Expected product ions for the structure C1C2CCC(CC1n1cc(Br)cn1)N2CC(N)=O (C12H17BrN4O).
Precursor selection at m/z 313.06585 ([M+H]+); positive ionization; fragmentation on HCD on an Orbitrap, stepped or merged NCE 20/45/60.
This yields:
(67.05408,22)
(68.04933,7)
(70.06499,4)
(75.05517,3)
(80.04935,18)
(91.05411,4)
(93.06978,11)
(94.06500,3)
(95.08540,4)
(113.07087,4)
(122.09638,35)
(125.07088,9)
(139.12303,5)
(167.11794,100)
(268.04481,3)
(313.06592,93)
